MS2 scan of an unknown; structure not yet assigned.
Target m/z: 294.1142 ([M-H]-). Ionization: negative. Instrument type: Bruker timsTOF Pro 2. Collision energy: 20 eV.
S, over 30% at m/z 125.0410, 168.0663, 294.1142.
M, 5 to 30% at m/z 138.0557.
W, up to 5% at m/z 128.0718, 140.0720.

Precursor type [M-H]-; M(neutral) = 294.1142 + 1.0073 = 295.1215 Da.
Elemental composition C15H18FNO4 (-1.7 ppm, RDBE 7), picked from 28 formulas within 10 ppm.
Reading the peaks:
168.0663 C8H10NO3-, loss of C7H7FO
138.0557 C7H8NO2-, loss of C8H9FO2
128.0718 C6H10NO2-, loss of C9H7FO2
125.0410 C7H6FO-, loss of C8H11NO3
Putative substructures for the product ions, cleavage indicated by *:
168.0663 *CC(=O)NC1(C(=O)O)CCCC1
138.0557 *C(=O)NC1(C(*)=O)CCCC1
128.0718 *NC1(C(=O)O)CCCC1
125.0410 *Oc1cc(C)ccc1F
Result: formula C15H18FNO4, SMILES Cc1ccc(F)c(OCC(=O)NC2(C(=O)O)CCCC2)c1
